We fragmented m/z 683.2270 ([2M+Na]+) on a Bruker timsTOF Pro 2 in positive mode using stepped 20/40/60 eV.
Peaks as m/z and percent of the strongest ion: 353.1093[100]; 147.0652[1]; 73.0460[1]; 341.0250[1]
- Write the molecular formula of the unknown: C15H17F3N2O3
- Enter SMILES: c1(CC(=O)N(C)CC(=O)NC2CC2)ccc(OC(F)(F)F)cc1
- Name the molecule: N-cyclopropyl-2-{N-methyl-2-[4-(trifluoromethoxy)phenyl]acetamido}acetamide
